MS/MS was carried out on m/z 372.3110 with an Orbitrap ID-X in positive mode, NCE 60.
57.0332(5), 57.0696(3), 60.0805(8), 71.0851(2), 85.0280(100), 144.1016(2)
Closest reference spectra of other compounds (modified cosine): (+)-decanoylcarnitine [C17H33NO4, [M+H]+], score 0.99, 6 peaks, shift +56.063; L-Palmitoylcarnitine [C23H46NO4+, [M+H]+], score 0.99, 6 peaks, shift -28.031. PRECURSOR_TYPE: [M]+. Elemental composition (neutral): C21H42NO4+. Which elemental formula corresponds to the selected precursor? C21H42NO4+. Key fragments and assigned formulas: 85.0280 C4H5O2+, 60.0805 C3H10N+, 57.0696 C4H9+, 57.0332 C3H5O+. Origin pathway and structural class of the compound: Fatty acids / Fatty esters / Fatty acyl carnitines. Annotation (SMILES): CCCCCCCCCCCCCC(=O)OC(CC(=O)O)C[N+](C)(C)C. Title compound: Tetradecanoylcarnitine. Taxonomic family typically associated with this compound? Hominidae.
